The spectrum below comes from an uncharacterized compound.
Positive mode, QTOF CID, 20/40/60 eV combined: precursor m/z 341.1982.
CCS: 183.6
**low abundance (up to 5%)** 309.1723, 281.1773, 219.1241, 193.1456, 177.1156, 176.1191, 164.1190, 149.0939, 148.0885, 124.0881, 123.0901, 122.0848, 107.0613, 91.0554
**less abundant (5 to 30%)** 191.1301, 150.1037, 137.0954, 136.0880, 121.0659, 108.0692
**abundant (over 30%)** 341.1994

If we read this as [M+H]+, the neutral should be 341.1982 - 1.0073 = 340.1909 Da.
Entry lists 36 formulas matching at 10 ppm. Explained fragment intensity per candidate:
C16H25FN4O3 -0.4 ppm, 100%
C19H24N4O2 +2.9 ppm, 100%
C12H21FN10O +7.5 ppm, 98%
Equal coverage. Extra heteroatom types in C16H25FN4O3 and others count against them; C19H24N4O2 stands (+2.9 ppm, RDBE 10).
Product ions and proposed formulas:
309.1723 C18H21N4O+, loss of methanol (CH4O)
281.1773 C17H21N4+, loss of C2H4O2
191.1301 C10H15N4+, loss of C9H10O2
176.1191 C10H14N3+, loss of C9H11NO2
164.1190 C9H14N3+, loss of C10H11NO2
150.1037 C8H12N3+, loss of C11H13NO2
136.0880 C7H10N3+, loss of C12H15NO2
121.0659 C8H9O+, loss of C11H16N4O
108.0692 C6H8N2+, loss of C13H17N2O2
Bond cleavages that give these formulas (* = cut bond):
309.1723 *C(C(=O)N1CCN(c2cc(C)nc(C)n2)CC1)c1ccccc1
191.1301 *N1CCN(c2cc(C)nc(C)n2)CC1
176.1191 *CCN(CC*)c1cc(C)nc(C)n1
121.0659 *C(OC)c1ccccc1
Identified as COC(C(=O)N1CCN(c2cc(C)nc(C)n2)CC1)c1ccccc1 (molecular formula C19H24N4O2).
